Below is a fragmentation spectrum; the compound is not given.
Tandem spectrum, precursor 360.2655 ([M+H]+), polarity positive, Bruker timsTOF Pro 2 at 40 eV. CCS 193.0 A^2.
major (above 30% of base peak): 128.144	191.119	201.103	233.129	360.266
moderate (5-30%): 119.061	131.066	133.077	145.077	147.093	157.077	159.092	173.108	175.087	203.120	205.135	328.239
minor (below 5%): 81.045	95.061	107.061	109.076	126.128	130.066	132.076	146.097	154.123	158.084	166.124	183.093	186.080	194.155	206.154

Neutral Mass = 359.2573
Fragments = 233.129 C13H17N2O2+, 201.103 C12H13N2O+, 128.144 C8H18N+
Formula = C21H33N3O2
Smiles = CCC1(CC)CCN(C(=O)C2C3CCC2(c2ccnn2CCOC)C3)C1
Name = 5-[5-(3,3-diethylpyrrolidine-1-carbonyl)bicyclo[2.1.1]hexan-1-yl]-1-(2-methoxyethyl)-1H-pyrazole
